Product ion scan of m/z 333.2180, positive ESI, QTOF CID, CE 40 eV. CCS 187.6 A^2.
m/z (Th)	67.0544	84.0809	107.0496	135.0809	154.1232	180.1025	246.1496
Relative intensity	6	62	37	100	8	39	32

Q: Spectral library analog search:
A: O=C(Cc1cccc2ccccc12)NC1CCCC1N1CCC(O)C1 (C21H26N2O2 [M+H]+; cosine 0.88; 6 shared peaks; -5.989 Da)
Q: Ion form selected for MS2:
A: [M+H]+
Q: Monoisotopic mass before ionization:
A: 332.2100
Q: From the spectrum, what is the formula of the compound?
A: C19H28N2O3
Q: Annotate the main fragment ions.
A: 246.1496 C15H20NO2+; 180.1025 C10H14NO2+; 154.1232 C9H16NO+; 135.0809 C9H11O+; 107.0496 C7H7O+; 84.0809 C5H10N+; 67.0544 C5H7+
Q: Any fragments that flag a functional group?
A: 107.0496 = hydroxybenzyl
Q: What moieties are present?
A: amide, alcohol, tertiary amine, benzene ring, pyrrolidine
Q: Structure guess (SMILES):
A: CCOc1ccc(CC(=O)NC2CCCC2N2CCC(O)C2)cc1
